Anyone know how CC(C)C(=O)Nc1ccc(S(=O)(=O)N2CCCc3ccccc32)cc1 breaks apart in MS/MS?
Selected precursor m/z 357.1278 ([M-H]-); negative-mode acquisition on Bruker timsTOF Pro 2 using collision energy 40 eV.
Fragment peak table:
strong (>30%): 161.0845
medium (5-30%): 177.0792 118.0291 134.0244
weak (<5%): 181.9911
CCS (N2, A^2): 209.4
